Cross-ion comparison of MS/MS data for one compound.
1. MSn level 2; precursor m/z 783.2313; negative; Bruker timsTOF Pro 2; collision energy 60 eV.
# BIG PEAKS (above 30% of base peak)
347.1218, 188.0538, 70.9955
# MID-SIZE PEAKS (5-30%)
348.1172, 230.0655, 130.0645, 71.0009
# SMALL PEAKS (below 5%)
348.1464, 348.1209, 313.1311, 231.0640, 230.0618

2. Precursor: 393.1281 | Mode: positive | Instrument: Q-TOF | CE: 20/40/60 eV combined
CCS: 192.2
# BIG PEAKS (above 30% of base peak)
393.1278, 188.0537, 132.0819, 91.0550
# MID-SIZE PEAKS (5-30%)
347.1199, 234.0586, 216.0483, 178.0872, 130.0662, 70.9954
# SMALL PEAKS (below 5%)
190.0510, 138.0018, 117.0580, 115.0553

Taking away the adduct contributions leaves 392.1193 from 783.2313 as [2M-H]-; 392.1208 from 393.1281 as [M+H]+.
{"formula": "C22H20N2O3S", "fragments": "from the [2M-H]- precursor, 230.0655 C13H12NOS-, 188.0538 C11H10NS-, 130.0645 C9H8N-", "smiles": "O=C(O)C1CN(C(=O)Cc2csc(Cc3ccccc3)n2)Cc2ccccc21", "name": "2-[2-(2-benzyl-1,3-thiazol-4-yl)acetyl]-1,2,3,4-tetrahydroisoquinoline-4-carboxylic acid"}
